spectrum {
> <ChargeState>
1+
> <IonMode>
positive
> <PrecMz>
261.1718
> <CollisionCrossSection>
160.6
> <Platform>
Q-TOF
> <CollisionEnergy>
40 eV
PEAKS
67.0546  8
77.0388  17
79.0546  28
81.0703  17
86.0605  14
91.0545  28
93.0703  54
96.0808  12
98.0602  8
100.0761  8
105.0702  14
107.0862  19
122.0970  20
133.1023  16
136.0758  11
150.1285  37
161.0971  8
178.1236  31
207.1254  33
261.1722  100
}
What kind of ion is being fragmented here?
[M+H]+
Candidate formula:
C14H20N4O
Give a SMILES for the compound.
Cn1nncc1C(=O)N1CCCC2(CC=CCC2)C1
